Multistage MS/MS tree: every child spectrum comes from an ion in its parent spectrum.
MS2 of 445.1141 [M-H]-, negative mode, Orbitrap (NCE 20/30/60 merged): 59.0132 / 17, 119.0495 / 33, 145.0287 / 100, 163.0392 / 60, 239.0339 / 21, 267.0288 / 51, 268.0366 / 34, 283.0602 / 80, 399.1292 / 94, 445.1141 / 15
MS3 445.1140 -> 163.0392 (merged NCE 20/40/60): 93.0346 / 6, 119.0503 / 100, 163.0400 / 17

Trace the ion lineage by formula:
C22H21O10- -(C13H14O7)-> C9H7O3-
1. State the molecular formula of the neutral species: C22H22O10
2. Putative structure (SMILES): COc1c(OC2OC(CO)C(O)C(O)C2O)cc2oc(-c3ccccc3)cc(=O)c2c1O
3. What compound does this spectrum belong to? Oroxylin 7-O-glucoside
